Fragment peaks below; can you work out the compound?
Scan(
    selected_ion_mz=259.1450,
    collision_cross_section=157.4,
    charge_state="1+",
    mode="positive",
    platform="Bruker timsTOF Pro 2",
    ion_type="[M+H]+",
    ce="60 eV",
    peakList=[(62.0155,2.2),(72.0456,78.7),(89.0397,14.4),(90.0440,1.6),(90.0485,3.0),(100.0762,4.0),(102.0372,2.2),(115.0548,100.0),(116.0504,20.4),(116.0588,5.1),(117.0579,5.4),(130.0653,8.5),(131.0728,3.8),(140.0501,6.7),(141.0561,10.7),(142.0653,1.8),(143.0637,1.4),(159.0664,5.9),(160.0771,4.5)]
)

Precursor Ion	C15H19N2O2+
Fragments	160.0771 C10H10NO+, 141.0561 C10H7N+, 140.0501 C10H6N+, 130.0653 C9H8N+, 117.0579 C8H7N+, 116.0504 C8H6N+, 100.0762 C5H10NO+, 72.0456 C3H6NO+
Formula	C15H18N2O2
Rdbe	8
Smiles	C(=O)(Oc1cccc2ccc(C)nc12)N(CC)CC
